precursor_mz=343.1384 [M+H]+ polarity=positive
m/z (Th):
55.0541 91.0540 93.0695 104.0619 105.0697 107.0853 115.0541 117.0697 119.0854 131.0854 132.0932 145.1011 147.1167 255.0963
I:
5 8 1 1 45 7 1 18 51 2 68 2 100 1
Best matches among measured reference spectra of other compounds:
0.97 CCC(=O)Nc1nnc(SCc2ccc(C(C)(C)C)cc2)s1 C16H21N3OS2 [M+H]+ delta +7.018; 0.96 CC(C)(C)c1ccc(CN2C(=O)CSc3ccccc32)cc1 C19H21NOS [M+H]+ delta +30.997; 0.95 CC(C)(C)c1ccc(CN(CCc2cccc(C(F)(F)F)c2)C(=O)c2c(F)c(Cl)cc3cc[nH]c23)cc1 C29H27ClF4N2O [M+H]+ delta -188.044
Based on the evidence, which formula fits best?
C18H19FN4S
Which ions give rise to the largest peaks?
147.1167 C11H15+; 119.0854 C9H11+; 117.0697 C9H9+; 91.0540 C7H7+; 55.0541 C4H7+
What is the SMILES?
CC(C)(C)c1ccc(CSc2nnnn2-c2ccccc2F)cc1
Instrument:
Orbitrap ID-X
Which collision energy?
NCE 60%
